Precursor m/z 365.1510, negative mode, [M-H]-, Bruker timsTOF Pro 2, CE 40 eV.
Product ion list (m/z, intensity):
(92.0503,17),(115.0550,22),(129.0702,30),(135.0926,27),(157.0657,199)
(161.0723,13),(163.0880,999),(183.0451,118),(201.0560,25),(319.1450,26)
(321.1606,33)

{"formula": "C21H22N2O4", "smiles": "CN(C)C(=O)c1cccc(NC(=O)CC2(C(=O)O)Cc3ccccc3C2)c1"}
